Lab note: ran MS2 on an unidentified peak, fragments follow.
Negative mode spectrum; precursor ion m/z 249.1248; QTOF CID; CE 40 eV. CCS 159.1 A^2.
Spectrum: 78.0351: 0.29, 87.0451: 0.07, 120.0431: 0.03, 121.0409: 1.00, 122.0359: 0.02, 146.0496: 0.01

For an [M-H]- ion, the uncharged species has mass 249.1248 + 1.0073 = 250.1321 Da.
Formula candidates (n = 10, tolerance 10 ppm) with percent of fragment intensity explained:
C13H18N2O3 +1.3 ppm, 98%
C11H23O4P -5.3 ppm, 79%
C7H19N6O2P +5.5 ppm, 28%
C12H23ClO3 -6.0 ppm, 77%
C11H15FN6 -8.6 ppm, 94%
Flag: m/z 87.0451 has no C11H15FN6-derived formula; C13H18N2O3 gives C4H7O2-.
Since C13H18N2O3 explains more fragment intensity than any rival, it was chosen (+1.3 ppm, RDBE 6).
Sub-formulas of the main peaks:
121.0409 C6H5N2O-, loss of C7H12O2
87.0451 C4H7O2-, loss of C9H10N2O
78.0351 C5H4N-, loss of C8H13NO3
Annotated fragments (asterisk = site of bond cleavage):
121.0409 *NC(=O)c1cccnc1
87.0451 *C(C)(C)C(=O)O
78.0351 *c1cccnc1
Formula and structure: C13H18N2O3; CC(C)(NC(=O)c1cccnc1)C(C)(C)C(=O)O
